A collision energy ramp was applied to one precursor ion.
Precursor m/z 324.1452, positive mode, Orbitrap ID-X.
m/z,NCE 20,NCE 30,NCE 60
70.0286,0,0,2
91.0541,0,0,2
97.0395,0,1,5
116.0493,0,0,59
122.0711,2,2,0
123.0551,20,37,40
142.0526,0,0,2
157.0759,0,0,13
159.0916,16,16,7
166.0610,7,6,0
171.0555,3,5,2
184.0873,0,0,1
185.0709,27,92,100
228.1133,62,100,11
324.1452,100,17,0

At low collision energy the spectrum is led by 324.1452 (C17H18N5O2+); at high energy, 185.0709 (C11H9N2O+) takes over.
{"adduct": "[M+H]+", "formula": "C17H17N5O2", "smiles": "Cn1nc(-c2ccccc2)cc1C(=O)NCCn1ncccc1=O"}
